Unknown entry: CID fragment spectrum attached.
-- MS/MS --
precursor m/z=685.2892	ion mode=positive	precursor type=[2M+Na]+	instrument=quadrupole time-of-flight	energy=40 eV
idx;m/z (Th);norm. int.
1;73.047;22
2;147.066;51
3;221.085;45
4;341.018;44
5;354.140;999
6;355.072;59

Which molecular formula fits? C18H19F2N3O. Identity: 1-(2,6-difluorophenyl)-3-{methyl[2-(pyridin-2-yl)ethyl]amino}pyrrolidin-2-one. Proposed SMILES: c1ccnc(CCN(C)C2CCN(c3c(F)cccc3F)C2=O)c1.
